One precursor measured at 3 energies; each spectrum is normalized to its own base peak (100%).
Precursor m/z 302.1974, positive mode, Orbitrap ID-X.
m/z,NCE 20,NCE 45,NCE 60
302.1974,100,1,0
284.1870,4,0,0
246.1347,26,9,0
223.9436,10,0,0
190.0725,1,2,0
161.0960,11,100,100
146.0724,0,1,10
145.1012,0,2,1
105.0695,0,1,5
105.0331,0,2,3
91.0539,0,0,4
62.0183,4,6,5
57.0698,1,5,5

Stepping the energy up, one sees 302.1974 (C16H24N5O+) lose its lead to 161.0960 (C11H13O+).
1. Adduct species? [M+H]+
2. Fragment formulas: 246.1347 C12H16N5O+, 161.0960 C11H13O+
3. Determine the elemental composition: C16H23N5O
4. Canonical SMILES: n1nc(NC(=O)c2ccc(C(C)(C)C)cc2)nn1CCCC
